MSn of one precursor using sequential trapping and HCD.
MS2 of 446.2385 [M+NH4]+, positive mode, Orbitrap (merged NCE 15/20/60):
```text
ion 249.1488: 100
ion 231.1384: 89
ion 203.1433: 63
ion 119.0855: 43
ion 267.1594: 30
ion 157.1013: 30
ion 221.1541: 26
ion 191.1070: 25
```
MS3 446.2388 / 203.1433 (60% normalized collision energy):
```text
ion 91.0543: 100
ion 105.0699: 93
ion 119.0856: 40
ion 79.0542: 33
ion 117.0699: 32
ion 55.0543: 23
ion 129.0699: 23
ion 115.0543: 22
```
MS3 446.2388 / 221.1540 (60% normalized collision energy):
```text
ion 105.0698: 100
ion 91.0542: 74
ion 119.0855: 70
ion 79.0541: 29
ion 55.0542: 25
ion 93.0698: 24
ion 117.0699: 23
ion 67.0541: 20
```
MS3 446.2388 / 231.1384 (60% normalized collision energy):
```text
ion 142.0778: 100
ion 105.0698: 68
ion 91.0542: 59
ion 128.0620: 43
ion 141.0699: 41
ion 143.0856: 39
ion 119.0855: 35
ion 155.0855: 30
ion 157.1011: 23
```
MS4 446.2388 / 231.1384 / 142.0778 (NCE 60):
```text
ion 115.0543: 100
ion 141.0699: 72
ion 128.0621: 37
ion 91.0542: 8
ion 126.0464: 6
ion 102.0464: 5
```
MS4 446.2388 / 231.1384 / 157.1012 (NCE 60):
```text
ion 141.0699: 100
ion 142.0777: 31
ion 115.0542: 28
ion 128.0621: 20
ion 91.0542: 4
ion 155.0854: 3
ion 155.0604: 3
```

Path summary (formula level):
C21H36NO9+, minus C7H17NO8 gives C14H19O+
C21H36NO9+, minus C7H15NO7 gives C14H21O2+
C21H36NO9+, minus C6H17NO7 gives C15H19O2+, minus C4H9O2 gives C11H10+
C21H36NO9+, minus C6H17NO7 gives C15H19O2+, minus C3H6O2 gives C12H13+
Give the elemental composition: C21H32O9
Structure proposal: C=CC1(C)CC(O)C2C(C)C(=O)OC2C1C(C)=COC1OC(CO)C(O)C(O)C1O
